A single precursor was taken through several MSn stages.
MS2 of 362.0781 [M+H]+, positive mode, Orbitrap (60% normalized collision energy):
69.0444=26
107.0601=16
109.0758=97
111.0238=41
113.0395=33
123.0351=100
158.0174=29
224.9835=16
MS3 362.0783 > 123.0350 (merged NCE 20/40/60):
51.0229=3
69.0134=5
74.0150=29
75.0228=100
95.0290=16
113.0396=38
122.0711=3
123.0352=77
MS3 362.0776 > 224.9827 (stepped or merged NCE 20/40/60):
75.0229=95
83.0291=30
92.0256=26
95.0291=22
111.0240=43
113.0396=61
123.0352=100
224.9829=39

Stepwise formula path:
C14H15F3N3O3S+ -(C7H11N3)-> C7H4F3O3S+
Formula	C14H14F3N3O3S
Smiles	O=S(=O)(c1ccccc1OC(F)(F)F)N1CC(Cn2ccnc2)C1
